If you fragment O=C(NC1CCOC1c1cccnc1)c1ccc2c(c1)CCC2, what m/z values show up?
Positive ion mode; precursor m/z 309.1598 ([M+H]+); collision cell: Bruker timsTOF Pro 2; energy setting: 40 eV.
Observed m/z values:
m=91.054;h=3
m=115.055;h=7
m=117.070;h=21
m=121.065;h=2
m=130.066;h=4
m=131.050;h=6
m=145.066;h=100
m=148.077;h=46
Ion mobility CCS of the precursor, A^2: 182.6
